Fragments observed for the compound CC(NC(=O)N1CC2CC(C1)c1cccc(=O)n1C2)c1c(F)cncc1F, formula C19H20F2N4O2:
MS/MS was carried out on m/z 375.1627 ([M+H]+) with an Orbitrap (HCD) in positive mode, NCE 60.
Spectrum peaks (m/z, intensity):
44.0495 383 C2H6N+
146.0600 537 C9H8NO+
148.0757 573 C9H10NO+
160.0757 999 C10H10NO+
172.0759 183 C11H10NO+
174.0914 352 C11H12NO+
189.1024 239 C11H13N2O+
217.0974 205 C12H13N2O2+
